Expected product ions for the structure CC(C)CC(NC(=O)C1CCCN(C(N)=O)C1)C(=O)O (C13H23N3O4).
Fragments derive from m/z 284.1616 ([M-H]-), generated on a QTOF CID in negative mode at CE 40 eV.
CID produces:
[128.108, 0.56]
[130.088, 1.00]
[168.137, 0.09]
[180.140, 0.07]
[195.151, 0.03]
[197.165, 0.40]
[241.155, 0.15]
